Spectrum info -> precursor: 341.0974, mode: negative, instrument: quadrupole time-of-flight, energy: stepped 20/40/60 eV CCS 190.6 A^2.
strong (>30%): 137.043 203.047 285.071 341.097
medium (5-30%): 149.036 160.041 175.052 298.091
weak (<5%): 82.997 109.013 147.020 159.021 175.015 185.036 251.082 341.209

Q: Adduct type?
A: [M-H]-
Q: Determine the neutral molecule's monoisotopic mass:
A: 342.1038
Q: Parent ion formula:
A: C18H17N2O3S-
Q: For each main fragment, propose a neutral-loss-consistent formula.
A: 285.071 C15H13N2O2S-; 203.047 C10H7N2O3-; 137.043 C8H9S-
Q: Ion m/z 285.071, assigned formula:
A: C15H13N2O2S-
Q: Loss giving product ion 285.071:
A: C3H4O
Q: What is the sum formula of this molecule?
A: C18H18N2O3S
Q: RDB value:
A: 11
Q: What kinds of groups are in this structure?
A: amide, lactam, benzene ring, thiophene
Q: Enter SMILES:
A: CC1Oc2ccc(NC(=O)c3cc4c(s3)CCCC4)cc2NC1=O
Q: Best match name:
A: N-(2-methyl-3-oxo-3,4-dihydro-2H-1,4-benzoxazin-6-yl)-4,5,6,7-tetrahydro-1-benzothiophene-2-carboxamide
